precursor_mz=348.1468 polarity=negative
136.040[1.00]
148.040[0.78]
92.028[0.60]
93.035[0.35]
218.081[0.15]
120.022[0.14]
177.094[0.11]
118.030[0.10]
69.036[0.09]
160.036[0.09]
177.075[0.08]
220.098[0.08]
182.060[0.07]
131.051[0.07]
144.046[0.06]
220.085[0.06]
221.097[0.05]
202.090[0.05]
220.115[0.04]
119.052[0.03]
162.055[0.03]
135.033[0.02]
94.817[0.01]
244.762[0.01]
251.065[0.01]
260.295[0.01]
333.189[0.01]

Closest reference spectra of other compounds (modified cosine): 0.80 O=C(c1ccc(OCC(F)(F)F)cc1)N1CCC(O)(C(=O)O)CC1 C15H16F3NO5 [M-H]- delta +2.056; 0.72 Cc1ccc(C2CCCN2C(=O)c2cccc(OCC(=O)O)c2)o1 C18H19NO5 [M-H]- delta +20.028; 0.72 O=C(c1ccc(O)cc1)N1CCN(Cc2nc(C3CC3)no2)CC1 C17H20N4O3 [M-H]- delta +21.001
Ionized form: [M-H]-
Give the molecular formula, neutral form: C18H23NO6
Write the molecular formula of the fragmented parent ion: C18H22NO6-
Which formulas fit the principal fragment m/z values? 177.094 C11H13O2-; 148.040 C8H6NO2-; 136.040 C7H6NO2-; 120.022 C7H4O2-; 118.030 C7H4NO-; 93.035 C6H5O-; 92.028 C6H4O-; 69.036 C4H5O-
Structure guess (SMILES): O=C(c1ccc(OC2CCOCC2)cc1)N1CCC(O)(C(=O)O)CC1
Molecule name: 4-hydroxy-1-[4-(oxan-4-yloxy)benzoyl]piperidine-4-carboxylic acid
MS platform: Bruker timsTOF Pro 2
CE: 60 eV
Collision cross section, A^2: 208.7
